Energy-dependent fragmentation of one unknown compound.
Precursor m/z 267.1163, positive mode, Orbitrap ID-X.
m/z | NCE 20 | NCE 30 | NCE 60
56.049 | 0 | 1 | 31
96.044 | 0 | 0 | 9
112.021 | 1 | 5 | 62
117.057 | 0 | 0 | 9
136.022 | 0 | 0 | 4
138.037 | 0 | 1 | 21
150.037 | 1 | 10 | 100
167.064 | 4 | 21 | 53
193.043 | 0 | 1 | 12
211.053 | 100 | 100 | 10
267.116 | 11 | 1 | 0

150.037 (C8H8NS+) becomes the base peak at high energy, while 211.053 (C9H11N2O2S+) holds that role at low energy.
Which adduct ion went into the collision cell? [M+H]+
Which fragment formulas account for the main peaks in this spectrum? 211.053 C9H11N2O2S+; 193.043 C9H9N2OS+; 167.064 C8H11N2S+; 150.037 C8H8NS+; 138.037 C7H8NS+; 112.021 C5H6NS+; 56.049 C3H6N+
Q: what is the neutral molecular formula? C13H18N2O2S
Record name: TERT-BUTYL 3-(PYRIDIN-2-YLTHIO)AZETIDINE-1-CARBOXYLATE
Which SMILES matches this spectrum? CC(C)(C)OC(=O)N1CC(Sc2ccccn2)C1
